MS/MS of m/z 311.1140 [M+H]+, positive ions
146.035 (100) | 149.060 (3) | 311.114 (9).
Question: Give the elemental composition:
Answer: C16H14N4O3
Question: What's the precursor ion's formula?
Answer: C16H15N4O3+
Question: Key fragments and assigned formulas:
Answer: 149.060 C9H9O2+, 146.035 C7H4N3O+
Question: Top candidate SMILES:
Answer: n12cccnc1c(C(=O)NCCc1ccc3c(c1)OCO3)cn2
Question: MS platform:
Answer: Bruker timsTOF Pro 2
Question: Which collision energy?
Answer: 20 eV
Question: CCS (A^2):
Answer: 242.9
